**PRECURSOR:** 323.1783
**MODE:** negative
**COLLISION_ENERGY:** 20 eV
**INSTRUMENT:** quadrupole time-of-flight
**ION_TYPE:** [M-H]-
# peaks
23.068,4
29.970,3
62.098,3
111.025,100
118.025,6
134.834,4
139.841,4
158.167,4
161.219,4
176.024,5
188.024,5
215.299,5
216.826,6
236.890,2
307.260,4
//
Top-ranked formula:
C17H25FN2O3
Identify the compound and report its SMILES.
CC(COc1cccc(F)c1)NC(=O)N(C)CC1CCCC1O
Q: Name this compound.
1-[1-(3-fluorophenoxy)propan-2-yl]-3-[(2-hydroxycyclopentyl)methyl]-3-methylurea
